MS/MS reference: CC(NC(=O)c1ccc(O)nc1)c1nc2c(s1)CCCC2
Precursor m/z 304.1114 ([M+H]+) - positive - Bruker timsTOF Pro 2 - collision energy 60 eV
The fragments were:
# S (> 30 %)
79.054; 138.038 [C7H8NS+]; 166.069 [C9H12NS+]
# M (5–30 %)
70.995; 77.039; 85.011; 94.029 [C5H4NO+]; 113.042; 122.024 [C6H4NO2+]
# W (≤ 5 %)
124.022 [C6H6NS+]; 168.066
